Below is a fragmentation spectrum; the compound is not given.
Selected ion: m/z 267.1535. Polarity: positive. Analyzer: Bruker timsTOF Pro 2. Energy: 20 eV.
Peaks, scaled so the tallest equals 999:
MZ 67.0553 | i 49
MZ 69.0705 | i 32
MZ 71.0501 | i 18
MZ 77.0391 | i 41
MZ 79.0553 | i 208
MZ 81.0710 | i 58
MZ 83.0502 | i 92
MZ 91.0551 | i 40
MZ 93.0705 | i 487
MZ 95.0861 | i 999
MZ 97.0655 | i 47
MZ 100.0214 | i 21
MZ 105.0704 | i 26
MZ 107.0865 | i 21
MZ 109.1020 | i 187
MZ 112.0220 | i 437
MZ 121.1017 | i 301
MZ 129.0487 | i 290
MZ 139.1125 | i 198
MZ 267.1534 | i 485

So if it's [M+H]+, the molecule itself is 267.1535 - 1.0073 = 266.1462 Da.
10 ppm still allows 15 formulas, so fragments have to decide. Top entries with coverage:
C14H22N2OS +3.5 ppm, 100%
C16H20F2O -7.5 ppm, 79%
C16H23ClO +9.3 ppm, 79%
C7H19FN8S +9.3 ppm, 82%
C15H23O2P +10.0 ppm, 79%
For C14H22N2OS, m/z 139.1125 corresponds to C9H15O+; C7H19FN8S offers no such fragment.
Best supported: C14H22N2OS, mass error +3.5 ppm, RDBE 5.
Subformula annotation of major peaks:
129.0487 C5H9N2S+, loss of C9H14O
121.1017 C9H13+, loss of C5H10N2OS
112.0220 C5H6NS+, loss of C9H17NO
95.0861 C7H11+, loss of C7H12N2OS
93.0705 C7H9+, loss of C7H14N2OS
Taken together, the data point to Cc1ncsc1CNC(C1CCOCC1)C1CC1 (C14H22N2OS).
